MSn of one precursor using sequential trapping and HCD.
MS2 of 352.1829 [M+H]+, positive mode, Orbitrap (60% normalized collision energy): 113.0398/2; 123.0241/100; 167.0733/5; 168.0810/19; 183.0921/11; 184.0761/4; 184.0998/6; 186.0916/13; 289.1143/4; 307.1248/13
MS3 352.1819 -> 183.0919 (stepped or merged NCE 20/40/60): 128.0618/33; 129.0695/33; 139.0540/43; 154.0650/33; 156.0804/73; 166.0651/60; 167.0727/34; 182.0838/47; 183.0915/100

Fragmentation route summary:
C21H23FN3O+ -(C9H12FNO)-> C12H11N2+
Formula: C21H22FN3O
Class: Carbazoles
Smiles: c1cc(NC(=O)c2ccc(F)cc2)cc2c3c([nH]c12)CCC(N(C)C)C3
